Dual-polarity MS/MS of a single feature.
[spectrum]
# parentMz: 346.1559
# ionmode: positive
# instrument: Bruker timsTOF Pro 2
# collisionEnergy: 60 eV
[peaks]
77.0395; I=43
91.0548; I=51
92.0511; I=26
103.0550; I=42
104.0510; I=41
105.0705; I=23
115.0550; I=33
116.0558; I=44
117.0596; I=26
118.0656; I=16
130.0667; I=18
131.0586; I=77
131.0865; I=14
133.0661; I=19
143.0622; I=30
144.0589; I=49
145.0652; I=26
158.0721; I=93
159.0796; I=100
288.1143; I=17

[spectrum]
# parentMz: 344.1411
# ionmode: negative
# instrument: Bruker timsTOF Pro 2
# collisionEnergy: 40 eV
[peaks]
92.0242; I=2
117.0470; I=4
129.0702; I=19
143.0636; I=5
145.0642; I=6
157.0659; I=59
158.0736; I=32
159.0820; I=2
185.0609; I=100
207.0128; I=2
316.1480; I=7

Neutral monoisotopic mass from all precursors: 345.1486 from 346.1559 as [M+H]+, 345.1484 from 344.1411 as [M-H]-.
FORMULA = C21H19N3O2
FRAGMENTS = from the [M+H]+ precursor, 159.0796 C11H11O+, 158.0721 C9H8N3+, 144.0589 C10H8O+, 91.0548 C7H7+, 77.0395 C6H5+
SMILES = CCc1ccc2c(CNc3ccn(-c4ccccc4)n3)cc(=O)oc2c1
